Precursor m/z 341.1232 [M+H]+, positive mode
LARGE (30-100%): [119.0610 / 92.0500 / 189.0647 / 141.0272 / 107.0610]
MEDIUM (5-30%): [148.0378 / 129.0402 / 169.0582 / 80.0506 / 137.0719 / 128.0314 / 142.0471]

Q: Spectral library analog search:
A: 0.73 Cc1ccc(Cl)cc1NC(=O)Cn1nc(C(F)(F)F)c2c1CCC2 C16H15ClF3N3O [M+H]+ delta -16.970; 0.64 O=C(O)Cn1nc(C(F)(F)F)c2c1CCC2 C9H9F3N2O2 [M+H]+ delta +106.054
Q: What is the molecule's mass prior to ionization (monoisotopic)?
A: 340.1147
Q: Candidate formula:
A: C15H15F3N4O2
Q: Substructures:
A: amide, alcohol, pyridine, pyrazole, trifluoromethyl
Q: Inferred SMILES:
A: O=C(Cn1nc(C(F)(F)F)c2c1CCC2)Nc1cnccc1CO
Q: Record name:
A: N-[4-(hydroxymethyl)pyridin-3-yl]-2-[3-(trifluoromethyl)-1H,4H,5H,6H-cyclopenta[c]pyrazol-1-yl]acetamide
Q: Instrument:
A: Bruker timsTOF Pro 2
Q: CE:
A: 60 eV
Q: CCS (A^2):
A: 175.8
